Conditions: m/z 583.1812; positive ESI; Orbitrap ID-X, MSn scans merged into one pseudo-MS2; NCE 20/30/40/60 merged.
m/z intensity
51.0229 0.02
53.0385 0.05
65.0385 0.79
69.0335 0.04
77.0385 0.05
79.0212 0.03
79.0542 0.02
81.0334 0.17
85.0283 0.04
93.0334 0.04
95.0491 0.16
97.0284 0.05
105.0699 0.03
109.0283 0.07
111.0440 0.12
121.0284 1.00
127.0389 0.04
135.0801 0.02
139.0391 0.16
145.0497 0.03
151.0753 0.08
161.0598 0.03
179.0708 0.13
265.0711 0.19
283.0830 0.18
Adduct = [M+H-H2O]+
Neutral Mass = 600.1843
Precursor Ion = C30H31O12+
Fragments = 265.0711 C13H13O6+; 121.0284 C7H5O2+; 65.0385 C5H5+
Diagnostic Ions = 77.0385 = phenyl
Formula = C30H32O13
Rdbe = 15
Class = Lipids and lipid-like molecules > Prenol lipids
Np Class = Terpenoids / Monoterpenoids / Pinane monoterpenoids
Groups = ester; phenol; alcohol; glycoside; benzene ring
Smiles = CC12CC3(O)OC(O1)C1(COC(=O)c4ccccc4)C3CC21OC1OC(COC(=O)c2ccc(O)cc2)C(O)C(O)C1O
Name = mudanpioside C
Reported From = Paeonia suffruticosa, Paeonia lactiflora
